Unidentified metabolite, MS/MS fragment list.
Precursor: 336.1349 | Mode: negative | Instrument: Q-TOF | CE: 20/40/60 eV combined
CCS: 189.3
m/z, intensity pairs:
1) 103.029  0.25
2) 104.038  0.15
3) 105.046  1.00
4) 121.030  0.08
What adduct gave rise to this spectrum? [M-H]-. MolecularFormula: C19H19N3O3. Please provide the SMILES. Cn1cc(C#N)cc1C(=O)NC(c1ccc2c(c1)OCCO2)C1CC1.
